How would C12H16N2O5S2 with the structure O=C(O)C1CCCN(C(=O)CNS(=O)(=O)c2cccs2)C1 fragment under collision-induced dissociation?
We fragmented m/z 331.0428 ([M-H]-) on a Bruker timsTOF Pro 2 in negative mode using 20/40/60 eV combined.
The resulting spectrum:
ABUNDANT, >30%: [82.9957 [C4H3S-]	146.9581 [C4H3O2S2-]	331.0425 [C12H15N2O5S2-]]
LESS ABUNDANT, 5-30%: [161.9684 [C4H4NO2S2-]	287.0523 [C11H15N2O3S2-]]
LOW ABUNDANCE, <5%: [77.9649 [NO2S-]	139.0879 [C7H11N2O-]	183.0772 [C8H11N2O3-]]
